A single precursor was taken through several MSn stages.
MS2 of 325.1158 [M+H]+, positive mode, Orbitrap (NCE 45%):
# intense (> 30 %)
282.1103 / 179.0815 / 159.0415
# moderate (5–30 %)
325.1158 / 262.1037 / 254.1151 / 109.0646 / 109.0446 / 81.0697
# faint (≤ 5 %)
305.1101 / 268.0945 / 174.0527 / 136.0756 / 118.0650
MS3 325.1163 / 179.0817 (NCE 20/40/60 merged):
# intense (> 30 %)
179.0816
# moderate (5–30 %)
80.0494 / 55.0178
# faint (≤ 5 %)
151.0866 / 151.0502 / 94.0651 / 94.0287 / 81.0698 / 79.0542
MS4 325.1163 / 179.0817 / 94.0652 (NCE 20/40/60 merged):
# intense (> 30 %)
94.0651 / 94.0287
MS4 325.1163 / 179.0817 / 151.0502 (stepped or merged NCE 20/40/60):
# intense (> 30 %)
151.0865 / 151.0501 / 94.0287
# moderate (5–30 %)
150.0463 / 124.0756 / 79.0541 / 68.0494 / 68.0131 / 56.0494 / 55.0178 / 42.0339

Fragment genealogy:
C16H16F3N2O2+, minus C7H5F3 gives C9H11N2O2+, minus C3H3NO2 gives C6H8N+
C16H16F3N2O2+, minus C7H5F3 gives C9H11N2O2+, minus C2H4 gives C7H7N2O2+
Proposed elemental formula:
C16H15F3N2O2
Which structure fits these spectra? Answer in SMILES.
C12=C(CCCC1=O)N(C)C(=O)NC2c1cccc(C(F)(F)F)c1
Identified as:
1-methyl-4-[3-(trifluoromethyl)phenyl]-4,6,7,8-tetrahydroquinazoline-2,5(1H,3H)-dione
